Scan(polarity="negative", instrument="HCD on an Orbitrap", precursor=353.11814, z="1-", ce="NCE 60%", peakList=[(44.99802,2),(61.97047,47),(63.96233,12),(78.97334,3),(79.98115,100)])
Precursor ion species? [M+HCOO]-. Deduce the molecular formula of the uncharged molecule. C15H20N2O3S. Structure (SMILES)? Cc1cccc(C2(C(=O)N3CCC(S(N)(=O)=O)C3)CC2)c1.
